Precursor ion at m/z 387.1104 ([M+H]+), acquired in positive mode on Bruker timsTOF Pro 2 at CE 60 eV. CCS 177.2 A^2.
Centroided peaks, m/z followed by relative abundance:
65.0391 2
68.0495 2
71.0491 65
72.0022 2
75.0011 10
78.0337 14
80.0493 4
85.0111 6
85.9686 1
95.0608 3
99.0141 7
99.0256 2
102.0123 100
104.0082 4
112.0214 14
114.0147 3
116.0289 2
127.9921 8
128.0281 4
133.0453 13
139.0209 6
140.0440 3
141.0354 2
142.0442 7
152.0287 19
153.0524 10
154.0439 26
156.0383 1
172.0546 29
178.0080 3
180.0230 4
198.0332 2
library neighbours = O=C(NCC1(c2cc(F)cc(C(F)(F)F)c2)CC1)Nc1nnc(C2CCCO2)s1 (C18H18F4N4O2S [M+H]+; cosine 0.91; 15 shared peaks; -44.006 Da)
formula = C16H17F3N4O2S
precursor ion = C16H18F3N4O2S+
fragments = 154.0439 C6H8N3S+, 133.0453 C9H6F+, 128.0281 C4H6N3S+, 102.0123 C2H4N3S+, 71.0491 C4H7O+
smiles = O=C(NCCc1ccc(C(F)(F)F)cc1)Nc1nnc(C2CCCO2)s1
